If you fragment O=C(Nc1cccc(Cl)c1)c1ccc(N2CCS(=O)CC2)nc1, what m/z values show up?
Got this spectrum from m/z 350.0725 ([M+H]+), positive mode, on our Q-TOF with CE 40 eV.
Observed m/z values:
# dominant (above 30% of base peak)
304.031 [C14H11ClN3OS+]; 274.073 [C14H13ClN3O+]; 260.059 [C13H11ClN3O+]; 147.056 [C8H7N2O+]; 145.040 [C8H5N2O+]; 149.017 [C7H5N2S+]
# intermediate (5-30%)
272.058 [C14H11ClN3O+]; 332.062 [C16H15ClN3OS+]; 231.032 [C12H8ClN2O+]; 177.013; 77.006 [C2H5OS+]; 213.022 [C12H6ClN2+]
Collision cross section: 185.4
